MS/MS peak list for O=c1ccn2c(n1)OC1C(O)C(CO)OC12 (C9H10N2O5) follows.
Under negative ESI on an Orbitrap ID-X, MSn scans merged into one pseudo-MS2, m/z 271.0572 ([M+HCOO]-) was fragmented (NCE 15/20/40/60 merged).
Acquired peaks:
strong (>30%): 44.998 225.051 [C9H9N2O5-]
medium (5-30%): 41.998 [CNO-] 59.014 [C2H3O2-] 94.030 108.045 111.020 [C4H3N2O2-] 152.035 [C7H6NO3-] 182.046 [C8H8NO4-] 271.056
weak (<5%): 65.998 135.020 [C6H3N2O2-] 149.036 [C7H5N2O2-] 165.030 [C7H5N2O3-]
